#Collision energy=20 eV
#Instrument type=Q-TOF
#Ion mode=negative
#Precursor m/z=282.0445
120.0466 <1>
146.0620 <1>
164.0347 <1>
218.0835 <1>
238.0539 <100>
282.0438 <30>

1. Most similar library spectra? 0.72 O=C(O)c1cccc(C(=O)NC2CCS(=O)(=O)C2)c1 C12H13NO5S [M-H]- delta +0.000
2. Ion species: [M-H]-
3. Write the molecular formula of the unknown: C12H13NO5S
4. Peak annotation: 238.0539 C11H12NO3S-
5. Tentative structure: O=C(O)c1ccc(C(=O)NC2CCS(=O)(=O)C2)cc1
